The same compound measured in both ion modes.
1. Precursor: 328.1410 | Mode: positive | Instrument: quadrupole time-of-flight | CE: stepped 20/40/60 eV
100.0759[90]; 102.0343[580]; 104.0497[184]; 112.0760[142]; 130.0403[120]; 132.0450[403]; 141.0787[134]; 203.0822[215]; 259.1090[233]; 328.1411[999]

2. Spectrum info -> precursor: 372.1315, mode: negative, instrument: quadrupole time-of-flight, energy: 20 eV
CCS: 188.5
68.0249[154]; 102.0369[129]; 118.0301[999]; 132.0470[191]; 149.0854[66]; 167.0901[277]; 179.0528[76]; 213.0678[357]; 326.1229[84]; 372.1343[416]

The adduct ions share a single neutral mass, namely 327.1337 from 328.1410 as [M+H]+; 327.1333 from 372.1315 as [M+HCOO]-.
Question: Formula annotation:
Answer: C16H17N5O3
Question: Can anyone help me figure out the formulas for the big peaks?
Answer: from the [M+HCOO]- precursor, 213.0678 C12H9N2O2-, 132.0470 C8H6NO-, 118.0301 C7H4NO-, 102.0369 C7H4N-, 68.0249 C2H2N3-
Question: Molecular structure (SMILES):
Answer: N#Cc1ccc(OCC(=O)N2CCOC(Cn3ccnn3)C2)cc1
